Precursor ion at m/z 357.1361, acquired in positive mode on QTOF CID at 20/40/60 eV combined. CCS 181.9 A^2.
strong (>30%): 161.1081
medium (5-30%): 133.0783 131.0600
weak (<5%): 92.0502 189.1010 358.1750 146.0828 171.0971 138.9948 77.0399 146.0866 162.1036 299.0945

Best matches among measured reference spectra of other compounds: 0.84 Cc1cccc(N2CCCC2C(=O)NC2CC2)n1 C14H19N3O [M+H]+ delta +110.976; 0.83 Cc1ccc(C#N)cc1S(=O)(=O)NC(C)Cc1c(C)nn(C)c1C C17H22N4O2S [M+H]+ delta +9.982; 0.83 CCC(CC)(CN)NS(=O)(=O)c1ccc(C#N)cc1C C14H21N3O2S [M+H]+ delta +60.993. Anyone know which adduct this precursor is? [M+Na]+. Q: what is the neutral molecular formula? C16H22N4O2S. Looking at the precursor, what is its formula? C16H22N4NaO2S+. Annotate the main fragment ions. 161.1081 C10H13N2+; 146.0828 C9H10N2+; 131.0600 C8H7N2+; 92.0502 C6H6N+. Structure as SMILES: CCN1CCN(S(=O)(=O)c2c(C)nn(C)c2C)c2ccccc21.
